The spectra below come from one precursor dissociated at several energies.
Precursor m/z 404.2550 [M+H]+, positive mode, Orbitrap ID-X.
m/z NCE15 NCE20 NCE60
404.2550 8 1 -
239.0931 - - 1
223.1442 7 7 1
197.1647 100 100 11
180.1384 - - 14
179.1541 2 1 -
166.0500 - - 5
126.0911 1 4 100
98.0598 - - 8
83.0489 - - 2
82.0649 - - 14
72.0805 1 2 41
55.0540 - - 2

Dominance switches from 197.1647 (C11H21N2O+) to 126.0911 (C7H12NO+) across the collision energy range.
1. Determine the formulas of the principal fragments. 197.1647 C11H21N2O+; 180.1384 C11H18NO+; 126.0911 C7H12NO+; 82.0649 C5H8N+; 72.0805 C4H10N+
2. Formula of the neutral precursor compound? C22H33N3O4
3. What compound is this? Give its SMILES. Cc1[nH]c(C(=O)N2CCC(CC(=O)N3CCCC3)CC2)c(C)c1C(=O)OC(C)C
4. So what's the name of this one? PROPAN-2-YL 2,4-DIMETHYL-5-{4-[2-OXO-2-(PYRROLIDIN-1-YL)ETHYL]PIPERIDINE-1-CARBONYL}-1H-PYRROLE-3-CARBOXYLATE
